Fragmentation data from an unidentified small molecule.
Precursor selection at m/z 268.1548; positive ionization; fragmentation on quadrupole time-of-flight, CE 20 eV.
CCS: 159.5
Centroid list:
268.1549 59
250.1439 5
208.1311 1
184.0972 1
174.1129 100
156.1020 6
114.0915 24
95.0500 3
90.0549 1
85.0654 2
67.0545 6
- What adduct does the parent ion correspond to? [M+H]+
- Which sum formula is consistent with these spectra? C14H21NO4
- Best-matching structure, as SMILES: O=C(O)CCN(CC1CCCO1)C(=O)C1CC=CC1
